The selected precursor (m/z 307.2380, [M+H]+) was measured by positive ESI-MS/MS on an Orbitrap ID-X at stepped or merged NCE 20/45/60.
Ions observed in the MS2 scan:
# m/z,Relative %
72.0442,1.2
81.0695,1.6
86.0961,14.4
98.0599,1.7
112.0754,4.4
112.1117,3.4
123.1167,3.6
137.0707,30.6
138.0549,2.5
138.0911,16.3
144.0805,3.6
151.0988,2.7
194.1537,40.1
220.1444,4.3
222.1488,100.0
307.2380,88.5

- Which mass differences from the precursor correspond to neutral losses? C5H11N (piperidine) to 222.1488
- State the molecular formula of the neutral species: C18H30N2O2
- Rings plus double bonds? 5
- Moieties: amide, ketone, tertiary amine, piperidine
- Structure, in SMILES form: CC12CCC(C(=O)NCCN3CCCCC3)(CC1=O)C2(C)C
